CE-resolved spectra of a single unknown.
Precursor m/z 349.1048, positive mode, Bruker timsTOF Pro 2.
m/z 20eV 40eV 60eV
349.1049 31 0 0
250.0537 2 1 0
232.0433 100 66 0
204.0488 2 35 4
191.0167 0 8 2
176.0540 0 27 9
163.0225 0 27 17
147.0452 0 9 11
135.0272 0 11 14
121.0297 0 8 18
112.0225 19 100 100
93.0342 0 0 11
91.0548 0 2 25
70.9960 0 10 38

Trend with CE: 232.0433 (C12H10NO2S+) dominant early, 112.0225 (C5H6NS+) dominant late.
Note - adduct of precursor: [M+H]+
Major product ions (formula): 232.0433 C12H10NO2S+; 204.0488 C11H10NOS+; 176.0540 C10H10NS+; 163.0225 C9H7OS+; 147.0452 C9H7O2+; 121.0297 C7H5O2+; 112.0225 C5H6NS+; 93.0342 C6H5O+
Which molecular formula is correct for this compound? C17H20N2O2S2
Can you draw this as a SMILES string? Cc1nc(COc2cccc(C(=O)N3CCSC(C)C3)c2)cs1
